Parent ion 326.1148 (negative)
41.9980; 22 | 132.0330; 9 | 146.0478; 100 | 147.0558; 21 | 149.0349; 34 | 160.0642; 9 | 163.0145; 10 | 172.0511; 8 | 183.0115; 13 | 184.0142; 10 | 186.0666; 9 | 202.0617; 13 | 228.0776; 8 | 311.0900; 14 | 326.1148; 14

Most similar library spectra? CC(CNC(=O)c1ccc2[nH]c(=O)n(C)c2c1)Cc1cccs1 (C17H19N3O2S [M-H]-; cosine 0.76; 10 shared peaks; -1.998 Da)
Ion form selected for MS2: [M-H]-
Formula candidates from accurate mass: C17H17N3O4 (+0.5 ppm), C9H18F5N3O4 (+1.0 ppm), C10H17N9O2S (-1.6 ppm), C14H21ClF3NO2 (+2.4 ppm), C18H13N7 (-3.6 ppm); 24 CHNOPSFCl formulas within 5 ppm
Which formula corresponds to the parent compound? C17H17N3O4
Key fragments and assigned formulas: 147.0558 C8H7N2O-, 146.0478 C8H6N2O-, 41.9980 CNO-
Can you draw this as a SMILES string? Cn1c(=O)[nH]c2ccc(C(=O)N3CCOC(c4ccco4)C3)cc21
Which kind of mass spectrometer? Orbitrap ID-X
Energy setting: NCE 60%
